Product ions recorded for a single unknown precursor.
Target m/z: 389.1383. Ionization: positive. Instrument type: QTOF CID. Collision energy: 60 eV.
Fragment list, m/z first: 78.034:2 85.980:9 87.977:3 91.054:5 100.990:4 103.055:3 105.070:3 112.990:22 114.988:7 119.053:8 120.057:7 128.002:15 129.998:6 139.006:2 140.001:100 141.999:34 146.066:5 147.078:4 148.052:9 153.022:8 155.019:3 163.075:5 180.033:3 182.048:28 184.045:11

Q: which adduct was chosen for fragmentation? [M+H]+. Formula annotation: C19H21ClN4O3. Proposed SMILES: COC(=O)c1cc(NC(=O)c2nc(N3CCCC3)ncc2Cl)cc(C)c1C.
